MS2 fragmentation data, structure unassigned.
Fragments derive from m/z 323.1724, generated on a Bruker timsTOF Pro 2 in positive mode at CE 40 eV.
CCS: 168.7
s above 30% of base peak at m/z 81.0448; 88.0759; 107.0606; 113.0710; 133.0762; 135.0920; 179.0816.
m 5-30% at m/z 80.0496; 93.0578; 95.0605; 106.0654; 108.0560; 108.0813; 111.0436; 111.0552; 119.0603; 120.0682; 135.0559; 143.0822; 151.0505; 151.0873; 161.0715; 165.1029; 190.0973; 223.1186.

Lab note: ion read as [M+H]+, so M = 323.1724 - 1.0073 = 322.1651 Da.
Got 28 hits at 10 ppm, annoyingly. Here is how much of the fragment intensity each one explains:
C15H22N4O4 +3.2 ppm, 100%
C13H19FN8O -4.5 ppm, 96%
C15H23ClN6 -6.7 ppm, 88%
C20H22N2O2 -9.3 ppm, 96%
Since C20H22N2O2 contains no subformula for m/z 223.1186, and C15H22N4O4 yields C10H15N4O2+, the latter is preferred.
Assigned: C15H22N4O4; ppm error +3.2; rings + double bonds 7.
So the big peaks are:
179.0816 C9H11N2O2+, loss of C6H12N2O2
135.0920 C8H11N2+, loss of C7H12N2O4
133.0762 C8H9N2+, loss of C7H14N2O4
113.0710 C5H9N2O+, loss of C10H14N2O3
107.0606 C6H7N2+, loss of C9H16N2O4
88.0759 C4H10NO+, loss of C11H13N3O3
81.0448 C4H5N2+, loss of C11H18N2O4
Fragment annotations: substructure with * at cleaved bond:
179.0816 *C(=O)C1CCCOC1c1cn[nH]c1
113.0710 *CCN1CN(*)CC1=O
88.0759 *CN(*)CCOC
81.0448 *C(*)c1cn[nH]c1
Match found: C15H22N4O4 / N1(C(=O)C2CCCOC2c2cn[nH]c2)CC(=O)N(CCOC)C1
